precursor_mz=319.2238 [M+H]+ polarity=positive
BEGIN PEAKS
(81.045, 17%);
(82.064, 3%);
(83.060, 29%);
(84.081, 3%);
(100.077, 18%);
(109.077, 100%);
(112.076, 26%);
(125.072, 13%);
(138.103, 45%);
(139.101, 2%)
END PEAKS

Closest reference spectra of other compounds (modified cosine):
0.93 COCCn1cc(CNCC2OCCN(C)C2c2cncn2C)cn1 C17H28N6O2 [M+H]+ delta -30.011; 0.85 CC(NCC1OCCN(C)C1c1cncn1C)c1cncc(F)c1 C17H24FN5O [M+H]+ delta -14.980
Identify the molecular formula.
C16H26N6O
MS2 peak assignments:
138.103 C7H12N3+, 112.076 C6H10NO+, 109.077 C6H9N2+, 100.077 C5H10NO+, 83.060 C4H7N2+
Diagnostic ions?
100.077 = methylene-morpholinium
Resolved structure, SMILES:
CCn1cc(CNCC2OCCN(C)C2c2cncn2C)cn1
MS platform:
Bruker timsTOF Pro 2
CE:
40 eV
CCS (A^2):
169.8
